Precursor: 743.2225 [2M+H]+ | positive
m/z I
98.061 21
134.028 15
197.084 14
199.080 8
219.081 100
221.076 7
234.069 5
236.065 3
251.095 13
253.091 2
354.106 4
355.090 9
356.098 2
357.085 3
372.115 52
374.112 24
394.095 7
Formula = C16H22ClN3O3S
Groups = amide, secondary amine, sulfonamide, benzene ring, piperazine, aryl chloride
Smiles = O=C(CCN1CCCS1(=O)=O)N1CCNCC1c1cccc(Cl)c1
Name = 2-{3-[2-(3-chlorophenyl)piperazin-1-yl]-3-oxopropyl}-1lambda6,2-thiazolidine-1,1-dione
Instrument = Bruker timsTOF Pro 2
Collision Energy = 60 eV
Ccs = 256.5
